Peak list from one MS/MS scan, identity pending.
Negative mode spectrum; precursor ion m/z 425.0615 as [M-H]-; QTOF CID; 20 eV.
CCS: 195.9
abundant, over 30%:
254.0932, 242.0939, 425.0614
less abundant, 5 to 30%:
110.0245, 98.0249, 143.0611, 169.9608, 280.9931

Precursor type [M-H]-; M(neutral) = 425.0615 + 1.0073 = 426.0688 Da.
The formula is C20H19BrN4O2 (-0.8 ppm, RDBE 13).
Taking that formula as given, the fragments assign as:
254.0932 C14H12N3O2-, loss of C6H6BrN
242.0939 C13H12N3O2-, loss of C7H6BrN
143.0611 C9H7N2-, loss of C11H11BrN2O2
110.0245 C5H4NO2-, loss of C15H14BrN3
98.0249 C4H4NO2-, loss of C16H14BrN3
Structural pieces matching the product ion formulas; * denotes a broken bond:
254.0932 *CC(CC(*)=O)C(=O)NC(C)c1nc2ccccc2[nH]1
242.0939 *C(=O)CC(*)C(=O)NC(C)c1nc2ccccc2[nH]1
143.0611 *C(C)c1nc2ccccc2[nH]1
110.0245 *C(=O)C1CC(=O)N(*)C1
So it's CC(NC(=O)C1CC(=O)N(c2ccccc2Br)C1)c1nc2ccccc2[nH]1, which fits C20H19BrN4O2.
